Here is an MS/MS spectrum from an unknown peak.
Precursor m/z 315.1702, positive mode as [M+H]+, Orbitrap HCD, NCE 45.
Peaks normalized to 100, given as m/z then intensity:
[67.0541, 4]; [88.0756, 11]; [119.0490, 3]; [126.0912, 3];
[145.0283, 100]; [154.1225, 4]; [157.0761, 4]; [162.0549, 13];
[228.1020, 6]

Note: [M+H]+ assumed; M = 315.1702 - 1.0073 = 314.1629 Da.
5 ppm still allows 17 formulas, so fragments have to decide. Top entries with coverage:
C18H22N2O3 -0.4 ppm, 100%
C9H24FN6O3P -0.7 ppm, 22%
C8H20F2N8O3 +0.9 ppm, 21%
C12H23N6O2P +2.9 ppm, 29%
C11H19FN8O2 +4.5 ppm, 29%
Best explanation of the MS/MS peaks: C18H22N2O3 (-0.4 ppm, RDBE 9).
Can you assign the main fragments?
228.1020 C14H14NO2+, loss of morpholine (C4H9NO)
162.0549 C9H8NO2+, loss of C9H15NO
157.0761 C10H9N2+, loss of C8H14O3
154.1225 C9H16NO+, loss of C9H7NO2
145.0283 C9H5O2+, loss of C9H18N2O
88.0756 C4H10NO+, loss of C14H13NO2
67.0541 C5H7+, loss of C13H16N2O3
Which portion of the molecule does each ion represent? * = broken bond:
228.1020 *C1(CNC(=O)c2cc3ccccc3o2)CCC1
162.0549 *NC(=O)c1cc2ccccc2o1
154.1225 *CC1(N2CCOCC2)CCC1
145.0283 *C(=O)c1cc2ccccc2o1
The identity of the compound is O=C(NCC1(N2CCOCC2)CCC1)c1cc2ccccc2o1, formula C18H22N2O3.
